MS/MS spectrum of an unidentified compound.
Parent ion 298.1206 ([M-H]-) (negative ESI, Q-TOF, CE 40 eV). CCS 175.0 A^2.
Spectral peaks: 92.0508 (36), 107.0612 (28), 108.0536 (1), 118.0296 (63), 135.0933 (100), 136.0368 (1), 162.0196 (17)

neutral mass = 299.1270
precursor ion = C16H16N3O3-
formula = C16H17N3O3
groups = carboxylic acid; amide; benzene ring; pyrimidine
smiles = Cc1ncc(C(=O)Nc2cccc(C(=O)O)c2)c(C(C)C)n1
name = 3-[2-methyl-4-(propan-2-yl)pyrimidine-5-amido]benzoic acid
